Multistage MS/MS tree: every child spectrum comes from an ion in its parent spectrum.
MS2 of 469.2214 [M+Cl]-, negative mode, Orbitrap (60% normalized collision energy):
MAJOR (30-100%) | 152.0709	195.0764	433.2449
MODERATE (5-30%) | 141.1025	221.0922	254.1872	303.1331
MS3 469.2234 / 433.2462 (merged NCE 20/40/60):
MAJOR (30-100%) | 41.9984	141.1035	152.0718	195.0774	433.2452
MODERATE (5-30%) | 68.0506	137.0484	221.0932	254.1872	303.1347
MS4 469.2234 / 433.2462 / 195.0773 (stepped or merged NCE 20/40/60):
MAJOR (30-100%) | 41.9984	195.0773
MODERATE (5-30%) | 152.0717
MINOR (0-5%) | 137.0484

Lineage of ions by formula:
C22H34ClN4O5-, minus ClH gives C22H33N4O5-, minus C13H22N2O2 gives C9H11N2O3-
Which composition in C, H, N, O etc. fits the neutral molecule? C22H34N4O5. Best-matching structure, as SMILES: COC(=O)c1c(C)[nH]c(C(=O)N2CCC(CC(=O)NCCN3CCOCC3)CC2)c1C.
